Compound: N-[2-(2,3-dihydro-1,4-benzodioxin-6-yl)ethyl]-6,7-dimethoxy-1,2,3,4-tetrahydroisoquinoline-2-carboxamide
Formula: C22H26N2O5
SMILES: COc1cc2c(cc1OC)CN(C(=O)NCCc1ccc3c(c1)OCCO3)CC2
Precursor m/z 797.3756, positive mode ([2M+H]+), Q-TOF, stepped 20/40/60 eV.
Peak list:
163.0760 3 C10H11O2+
165.0909 4 C10H13O2+
194.1186 27 C11H16NO2+
220.0976 48 C12H14NO3+
399.1917 100 C22H27N2O5+
CCS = 274.4
